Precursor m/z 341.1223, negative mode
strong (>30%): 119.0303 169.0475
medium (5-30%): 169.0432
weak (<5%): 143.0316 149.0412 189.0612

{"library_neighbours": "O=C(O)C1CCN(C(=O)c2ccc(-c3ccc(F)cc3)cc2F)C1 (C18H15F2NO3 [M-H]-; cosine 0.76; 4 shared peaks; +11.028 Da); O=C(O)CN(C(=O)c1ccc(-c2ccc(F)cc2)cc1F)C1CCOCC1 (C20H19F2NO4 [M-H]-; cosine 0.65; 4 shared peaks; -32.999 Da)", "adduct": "[M-H]-", "neutral_mass": "342.1292", "formula": "C18H16F2N4O", "smiles": "Cc1nnc(CNC(=O)c2ccc(-c3ccc(F)cc3)cc2F)n1C", "name": "N-[(4,5-dimethyl-4H-1,2,4-triazol-3-yl)methyl]-3,4'-difluoro-[1,1'-biphenyl]-4-carboxamide", "instrument": "Bruker timsTOF Pro 2", "collision_energy": "60 eV", "ccs": "188.2"}
